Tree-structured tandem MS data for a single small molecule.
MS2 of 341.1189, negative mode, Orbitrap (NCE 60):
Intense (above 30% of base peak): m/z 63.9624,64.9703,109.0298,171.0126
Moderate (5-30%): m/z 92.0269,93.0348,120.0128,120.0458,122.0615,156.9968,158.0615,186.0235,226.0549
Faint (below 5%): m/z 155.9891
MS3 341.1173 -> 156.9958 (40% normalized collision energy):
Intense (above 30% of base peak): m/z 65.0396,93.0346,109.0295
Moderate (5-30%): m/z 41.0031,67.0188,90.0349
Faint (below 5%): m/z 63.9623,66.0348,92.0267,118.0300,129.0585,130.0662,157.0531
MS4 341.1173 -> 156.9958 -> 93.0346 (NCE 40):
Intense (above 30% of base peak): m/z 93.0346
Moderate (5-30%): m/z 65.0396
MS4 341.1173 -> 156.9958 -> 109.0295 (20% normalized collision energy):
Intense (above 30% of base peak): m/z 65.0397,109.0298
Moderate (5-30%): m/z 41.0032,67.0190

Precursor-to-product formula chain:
C15H21N2O5S- -(C9H16N2O2)-> C6H5O3S- -(O2S)-> C6H5O-
C15H21N2O5S- -(C9H16N2O2)-> C6H5O3S- -(OS)-> C6H5O2-
Anyone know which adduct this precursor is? [M-H]-
Give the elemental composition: C15H22N2O5S
Give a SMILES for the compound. c1(C(=O)O)ccc(OC)cc1S(=O)(=O)NCC1CC(N(C)C)C1
